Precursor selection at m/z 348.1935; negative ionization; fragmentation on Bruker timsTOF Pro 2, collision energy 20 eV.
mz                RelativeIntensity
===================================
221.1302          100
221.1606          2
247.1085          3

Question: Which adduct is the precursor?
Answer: [M-H]-
Question: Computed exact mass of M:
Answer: 349.2002
Question: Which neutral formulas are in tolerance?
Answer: C11H24F5N7 (-1.6 ppm), C18H27N3O4 (+1.8 ppm), C18H30ClF2NO (+6.8 ppm), C13H25F2N7O2 (-8.6 ppm), C15H28F5NO2 (-9.3 ppm); 28 CHNOPSFCl formulas within 10 ppm
Question: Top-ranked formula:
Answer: C18H27N3O4
Question: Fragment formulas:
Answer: 221.1302 C12H17N2O2-
Question: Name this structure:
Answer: (2S)-N-[2-(4-methoxyphenyl)ethyl]-2-({[(oxolan-2-yl)methyl]carbamoyl}amino)propanamide
Question: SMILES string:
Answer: COc1ccc(CCNC(=O)C(C)NC(=O)NCC2CCCO2)cc1
